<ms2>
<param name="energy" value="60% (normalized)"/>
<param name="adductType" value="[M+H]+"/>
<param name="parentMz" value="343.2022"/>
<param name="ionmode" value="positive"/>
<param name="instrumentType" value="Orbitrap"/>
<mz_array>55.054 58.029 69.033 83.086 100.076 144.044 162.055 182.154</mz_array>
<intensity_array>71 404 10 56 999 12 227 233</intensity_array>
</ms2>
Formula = C20H26N2O3
Class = Quinolones and derivatives
Groups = amide, benzene ring, pyridine
Name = cilostamide
Smiles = [nH]1c(=O)ccc2cc(OCCCC(=O)N(C)C3CCCCC3)ccc12
